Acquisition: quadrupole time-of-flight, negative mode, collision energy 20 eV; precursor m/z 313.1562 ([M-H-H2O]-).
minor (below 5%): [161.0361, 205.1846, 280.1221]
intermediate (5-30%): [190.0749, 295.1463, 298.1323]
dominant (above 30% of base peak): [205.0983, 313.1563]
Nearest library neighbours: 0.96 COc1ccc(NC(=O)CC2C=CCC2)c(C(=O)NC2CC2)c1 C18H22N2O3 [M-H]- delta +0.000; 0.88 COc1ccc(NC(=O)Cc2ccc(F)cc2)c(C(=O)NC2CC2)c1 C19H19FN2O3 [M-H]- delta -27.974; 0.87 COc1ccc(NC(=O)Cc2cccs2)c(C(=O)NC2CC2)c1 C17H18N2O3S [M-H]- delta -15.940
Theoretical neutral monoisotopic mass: 332.1736
Deduce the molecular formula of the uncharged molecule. C18H24N2O4
Interpreted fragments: 298.1323 C17H18N2O3-, 205.0983 C11H13N2O2-, 190.0749 C10H10N2O2-
Detected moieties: amide; benzene ring
Top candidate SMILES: CC(NC(=O)CC1CCCC1)C(=O)NCc1cccc2c1OCO2
State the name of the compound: N-[(1,3-dioxaindan-4-yl)methyl]-2-(2-cyclopentylacetamido)propanamide
